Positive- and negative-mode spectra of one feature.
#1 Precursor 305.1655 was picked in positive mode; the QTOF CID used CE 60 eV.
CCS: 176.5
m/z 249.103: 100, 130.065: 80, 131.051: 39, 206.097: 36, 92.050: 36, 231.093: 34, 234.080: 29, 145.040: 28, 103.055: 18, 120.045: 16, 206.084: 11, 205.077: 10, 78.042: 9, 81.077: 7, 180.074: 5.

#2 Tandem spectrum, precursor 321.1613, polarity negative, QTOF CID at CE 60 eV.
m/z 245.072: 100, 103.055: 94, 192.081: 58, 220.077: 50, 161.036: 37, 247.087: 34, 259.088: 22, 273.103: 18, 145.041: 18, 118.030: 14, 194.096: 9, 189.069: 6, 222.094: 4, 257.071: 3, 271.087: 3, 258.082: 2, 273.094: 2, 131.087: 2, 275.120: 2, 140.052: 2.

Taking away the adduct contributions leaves 322.1688 from 305.1655 as [M+H-H2O]+, 322.1686 from 321.1613 as [M-H]-.
Formula	C20H22N2O2
Fragments	from the [M-H]- precursor, 245.072 C16H9N2O-, 220.077 C15H10NO-, 192.081 C14H10N-, 161.036 C8H5N2O2-, 103.055 C8H7-
Smiles	CCNC(=O)c1ccccc1NC(=O)c1ccc(C2CCC2)cc1
